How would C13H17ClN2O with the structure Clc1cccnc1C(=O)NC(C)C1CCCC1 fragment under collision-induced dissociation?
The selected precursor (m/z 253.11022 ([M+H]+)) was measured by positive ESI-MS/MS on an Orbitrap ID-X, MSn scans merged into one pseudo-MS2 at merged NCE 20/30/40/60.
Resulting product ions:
```
50.01511: 5 = C4H2+
55.05409: 37 = C4H7+
75.01031: 4 = C5HN+
76.01812: 26 = C5H2N+
84.98392: 3
97.10110: 17 = C7H13+
111.99481: 25 = C5H3ClN+
130.00536: 100
139.98978: 18 = C6H3ClNO+
157.01633: 76 = C6H6ClN2O+
253.11058: 12 = C13H18ClN2O+
```
